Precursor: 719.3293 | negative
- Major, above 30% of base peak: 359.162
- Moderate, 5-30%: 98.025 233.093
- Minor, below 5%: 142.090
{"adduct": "[2M-H]-", "formula": "C19H24N2O5", "rdbe": "9", "smiles": "COc1ccc(N2CC(C(=O)NC3(CC(=O)O)CCCC3)CC2=O)cc1", "name": "2-{1-[1-(4-methoxyphenyl)-5-oxopyrrolidine-3-amido]cyclopentyl}acetic acid", "instrument": "Bruker timsTOF Pro 2", "collision_energy": "20/40/60 eV combined", "ccs": "257.8"}
